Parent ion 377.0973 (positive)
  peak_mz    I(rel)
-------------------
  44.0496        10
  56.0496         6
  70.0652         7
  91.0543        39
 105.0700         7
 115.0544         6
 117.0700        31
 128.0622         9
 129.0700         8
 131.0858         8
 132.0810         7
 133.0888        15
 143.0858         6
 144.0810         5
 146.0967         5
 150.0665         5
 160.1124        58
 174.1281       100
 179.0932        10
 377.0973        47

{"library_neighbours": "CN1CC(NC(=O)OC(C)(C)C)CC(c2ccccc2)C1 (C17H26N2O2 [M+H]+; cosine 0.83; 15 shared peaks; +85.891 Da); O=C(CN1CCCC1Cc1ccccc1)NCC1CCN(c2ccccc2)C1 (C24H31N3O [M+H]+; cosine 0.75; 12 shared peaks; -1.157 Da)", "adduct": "[M+H]+", "formula": "C17H21BrN4O", "class": "Piperidines / Phenylpiperidines", "groups": "tertiary amine, benzene ring, piperidine, aryl bromide", "smiles": "CN1CC(Nc2cnn(C)c(=O)c2Br)CC(c2ccccc2)C1", "instrument": "Orbitrap ID-X", "collision_energy": "merged NCE 20/45/60"}
